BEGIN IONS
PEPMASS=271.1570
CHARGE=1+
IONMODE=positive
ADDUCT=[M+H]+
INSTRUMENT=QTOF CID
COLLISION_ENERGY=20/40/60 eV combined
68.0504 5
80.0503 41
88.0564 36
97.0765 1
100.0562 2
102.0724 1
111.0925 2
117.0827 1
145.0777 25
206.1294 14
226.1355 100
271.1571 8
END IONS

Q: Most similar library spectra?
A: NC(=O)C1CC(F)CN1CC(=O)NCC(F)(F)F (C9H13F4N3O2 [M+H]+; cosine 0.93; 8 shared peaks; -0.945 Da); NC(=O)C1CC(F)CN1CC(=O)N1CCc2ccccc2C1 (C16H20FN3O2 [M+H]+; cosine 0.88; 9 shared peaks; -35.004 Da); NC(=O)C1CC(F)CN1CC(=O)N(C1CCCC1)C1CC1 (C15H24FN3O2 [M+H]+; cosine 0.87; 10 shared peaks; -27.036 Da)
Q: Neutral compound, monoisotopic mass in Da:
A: 270.1492
Q: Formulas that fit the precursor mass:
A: C12H19FN4O2 (+1.9 ppm), C7H20ClFN8 (+5.1 ppm), C12H22N4OS (-6.3 ppm); 12 CHNOPSFCl formulas within 10 ppm
Q: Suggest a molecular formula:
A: C12H19FN4O2
Q: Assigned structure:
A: CCN(CCC#N)C(=O)CN1CC(F)CC1C(N)=O
